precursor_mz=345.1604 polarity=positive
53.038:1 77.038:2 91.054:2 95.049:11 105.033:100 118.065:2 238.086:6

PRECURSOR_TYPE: [M+H]+
Calculate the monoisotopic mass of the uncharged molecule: 344.1525
Formula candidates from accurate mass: C17H23F3N2S (-0.8 ppm), C22H20N2O2 (+1.9 ppm), C14H21F5N2O2 (+2.3 ppm); 33 CHNOPSFCl formulas within 5 ppm
Deduce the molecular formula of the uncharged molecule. C22H20N2O2
Best-matching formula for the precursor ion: C22H21N2O2+
Seeing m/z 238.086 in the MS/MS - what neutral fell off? C7H9N
Diagnostic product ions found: 105.033 = benzoyl, 91.054 = benzyl/tropylium, 77.038 = phenyl
Give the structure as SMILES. c1(C(=O)N(C)c2ccccc2C(=O)NCc2ccccc2)ccccc1
Which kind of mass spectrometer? Orbitrap ID-X
Which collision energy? NCE 60%
